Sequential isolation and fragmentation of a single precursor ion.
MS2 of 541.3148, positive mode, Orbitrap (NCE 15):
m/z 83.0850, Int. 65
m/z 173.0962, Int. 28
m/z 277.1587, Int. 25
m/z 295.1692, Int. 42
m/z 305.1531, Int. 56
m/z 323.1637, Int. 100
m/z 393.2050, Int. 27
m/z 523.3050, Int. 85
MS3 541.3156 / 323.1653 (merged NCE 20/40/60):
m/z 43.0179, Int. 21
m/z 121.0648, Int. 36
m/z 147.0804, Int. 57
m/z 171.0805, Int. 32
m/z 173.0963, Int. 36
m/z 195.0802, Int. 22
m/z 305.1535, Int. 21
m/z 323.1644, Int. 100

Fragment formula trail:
C32H45O7+, minus C11H22O4 gives C21H23O3+
{"adduct": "[M+H]+", "formula": "C32H44O7", "class": "Pregnane steroids", "name": "Ciclesonide", "smiles": "C12C(O)CC3(C)C(CC4OC(C5CCCCC5)OC43C(=O)COC(=O)C(C)C)C1CCC1=CC(=O)C=CC12C"}
